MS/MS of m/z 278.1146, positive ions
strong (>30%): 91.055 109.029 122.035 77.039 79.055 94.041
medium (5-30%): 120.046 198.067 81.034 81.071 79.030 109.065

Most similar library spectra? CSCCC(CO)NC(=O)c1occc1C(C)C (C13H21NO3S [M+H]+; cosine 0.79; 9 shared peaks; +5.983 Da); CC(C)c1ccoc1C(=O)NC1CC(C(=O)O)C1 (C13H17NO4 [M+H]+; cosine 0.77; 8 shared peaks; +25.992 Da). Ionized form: [M+H]+. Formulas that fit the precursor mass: C16H14F3N (-1.8 ppm), C13H15N3O4 (+3.9 ppm), C10H19N3O4S (-8.3 ppm), C14H16FN3S (+8.8 ppm); 21 CHNOPSFCl formulas within 10 ppm. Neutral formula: C13H15N3O4. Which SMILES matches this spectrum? c1cn(CC(=O)O)nc1NC(=O)c1occc1C(C)C. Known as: 2-{3-[3-(propan-2-yl)furan-2-amido]-1H-pyrazol-1-yl}acetic acid. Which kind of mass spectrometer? Bruker timsTOF Pro 2. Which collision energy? 60 eV. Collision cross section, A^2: 167.7.
